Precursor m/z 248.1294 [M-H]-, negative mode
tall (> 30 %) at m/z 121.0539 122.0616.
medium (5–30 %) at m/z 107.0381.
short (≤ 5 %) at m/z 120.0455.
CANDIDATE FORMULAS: C14H19NO3 (+0.7 ppm), C7H19N7OS (-2.0 ppm), C9H20ClN5O (+4.2 ppm), C8H20N5O2P (+4.9 ppm), C12H16FN5 (-9.2 ppm); 8 CHNOPSFCl formulas within 10 ppm
FORMULA: C14H19NO3
FRAGMENTS: 122.0616 C7H8NO-; 121.0539 C7H7NO-; 107.0381 C6H5NO-
SMILES: Cc1cccc(NC(=O)CC2(O)CCCC2)c1O
INSTRUMENT: Bruker timsTOF Pro 2
COLLISION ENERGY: 60 eV
CCS: 160.2
